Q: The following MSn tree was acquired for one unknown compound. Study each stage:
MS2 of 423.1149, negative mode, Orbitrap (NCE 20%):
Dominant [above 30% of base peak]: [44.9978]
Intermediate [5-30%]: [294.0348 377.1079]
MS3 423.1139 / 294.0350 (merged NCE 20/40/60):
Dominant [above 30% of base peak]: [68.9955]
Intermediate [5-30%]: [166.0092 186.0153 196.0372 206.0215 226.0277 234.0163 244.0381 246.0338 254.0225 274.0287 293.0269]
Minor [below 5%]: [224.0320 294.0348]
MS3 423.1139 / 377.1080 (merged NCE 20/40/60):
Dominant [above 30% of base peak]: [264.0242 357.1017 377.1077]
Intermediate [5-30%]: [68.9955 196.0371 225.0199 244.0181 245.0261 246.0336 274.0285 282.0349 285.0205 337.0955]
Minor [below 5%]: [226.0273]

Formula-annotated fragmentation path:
C18H17F6N2O3-, minus CH2O2 gives C17H15F6N2O-
Determine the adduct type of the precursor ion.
[M+HCOO]-
Formula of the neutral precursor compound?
C17H16F6N2O
In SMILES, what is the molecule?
OC(c1cc(C(F)(F)F)nc2c(C(F)(F)F)cccc12)C1CCCCN1
Can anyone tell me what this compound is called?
mefloquine
